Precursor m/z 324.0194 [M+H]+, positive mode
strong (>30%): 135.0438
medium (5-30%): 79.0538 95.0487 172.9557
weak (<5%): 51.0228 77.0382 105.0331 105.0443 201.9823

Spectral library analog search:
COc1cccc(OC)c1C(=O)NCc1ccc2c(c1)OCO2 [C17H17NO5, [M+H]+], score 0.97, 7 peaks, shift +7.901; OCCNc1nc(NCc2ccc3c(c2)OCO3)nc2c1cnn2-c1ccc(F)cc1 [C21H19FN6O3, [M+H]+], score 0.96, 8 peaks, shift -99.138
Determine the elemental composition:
C15H11Cl2NO3
Identify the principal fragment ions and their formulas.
172.9557 C7H3Cl2O+, 135.0438 C8H7O2+, 105.0331 C7H5O+, 95.0487 C6H7O+, 79.0538 C6H7+
Marker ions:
135.0438 = methylenedioxybenzyl or methoxybenzoyl; 105.0331 = benzoyl; 77.0382 = phenyl
How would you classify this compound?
Benzoic acids and derivatives
Output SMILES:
O=C(NCc1ccc2c(c1)OCO2)c1c(Cl)cccc1Cl
Can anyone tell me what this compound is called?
Alda-1
Instrument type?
Orbitrap ID-X
CE:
NCE 15/20/60 merged
